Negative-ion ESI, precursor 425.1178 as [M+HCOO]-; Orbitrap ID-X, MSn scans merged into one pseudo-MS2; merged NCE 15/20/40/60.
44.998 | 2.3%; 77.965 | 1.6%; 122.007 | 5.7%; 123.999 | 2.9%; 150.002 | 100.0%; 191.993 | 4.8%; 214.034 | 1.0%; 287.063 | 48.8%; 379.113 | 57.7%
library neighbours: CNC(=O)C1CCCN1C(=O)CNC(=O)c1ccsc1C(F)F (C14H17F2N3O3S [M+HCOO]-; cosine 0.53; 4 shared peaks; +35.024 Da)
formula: C21H20N2O3S
neutral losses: CH2O2 (formic acid from the adduct) to 379.113
smiles: COc1ccc(OCC(=O)Nc2ccc(SCc3cccnc3)cc2)cc1
